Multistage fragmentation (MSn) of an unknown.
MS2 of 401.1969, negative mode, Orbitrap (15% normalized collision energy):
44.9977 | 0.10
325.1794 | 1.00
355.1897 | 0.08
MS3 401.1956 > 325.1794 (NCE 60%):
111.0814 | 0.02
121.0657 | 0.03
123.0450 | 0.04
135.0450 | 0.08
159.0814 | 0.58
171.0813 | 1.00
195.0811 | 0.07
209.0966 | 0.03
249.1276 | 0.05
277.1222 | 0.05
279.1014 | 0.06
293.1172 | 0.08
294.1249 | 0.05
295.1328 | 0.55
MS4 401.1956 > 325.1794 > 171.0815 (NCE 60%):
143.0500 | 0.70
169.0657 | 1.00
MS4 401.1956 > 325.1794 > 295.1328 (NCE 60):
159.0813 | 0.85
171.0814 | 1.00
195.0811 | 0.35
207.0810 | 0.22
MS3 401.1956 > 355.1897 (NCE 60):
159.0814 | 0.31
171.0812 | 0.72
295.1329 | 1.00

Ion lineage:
C23H29O6- -(C2H4O3)-> C21H25O3- -(C9H14O2)-> C12H11O-
C23H29O6- -(C2H4O3)-> C21H25O3- -(C2H6)-> C19H19O3-
C23H29O6- -(CH2O2)-> C22H27O4-
Question: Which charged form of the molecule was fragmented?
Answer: [M+HCOO]-
Question: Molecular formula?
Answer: C22H28O4
Question: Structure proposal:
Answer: CC1CC2C3CCC4=CC(=O)C=CC4(C)C3=CCC2(C)C1(O)C(=O)CO
Question: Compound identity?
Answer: vamorolone
